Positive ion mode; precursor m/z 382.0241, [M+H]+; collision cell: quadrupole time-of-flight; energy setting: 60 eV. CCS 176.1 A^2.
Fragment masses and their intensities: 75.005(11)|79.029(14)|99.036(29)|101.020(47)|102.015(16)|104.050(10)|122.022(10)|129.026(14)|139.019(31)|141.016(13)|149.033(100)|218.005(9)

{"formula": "C13H11ClF3N3O3S", "smiles": "CS(=O)(=O)c1ccc(Cl)c(NC(=O)Cn2ccc(C(F)(F)F)n2)c1"}
